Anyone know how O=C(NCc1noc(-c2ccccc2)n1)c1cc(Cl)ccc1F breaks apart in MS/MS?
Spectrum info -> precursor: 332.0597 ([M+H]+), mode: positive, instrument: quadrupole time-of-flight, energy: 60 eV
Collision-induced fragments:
m/e	74.016	77.039	93.014	105.034	108.984	128.991	129.058	156.988
I	3	7	2	3	22	100	3	89
assignment	-	-	C6H2F+	C7H5O+	C6H2Cl+	C6H3ClF+	-	-
